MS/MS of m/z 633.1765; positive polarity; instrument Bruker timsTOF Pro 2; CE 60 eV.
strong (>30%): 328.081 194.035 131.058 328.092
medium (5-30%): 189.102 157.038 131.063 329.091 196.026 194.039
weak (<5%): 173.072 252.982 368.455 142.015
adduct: [2M+Na]+
formula: C15H16ClN3O2
fragments: 194.035 C8H10ClNNaO+, 131.058 C6H8N2Na+
smiles: COc1cccc(Cl)c1CNC(=O)NCc1ccccn1
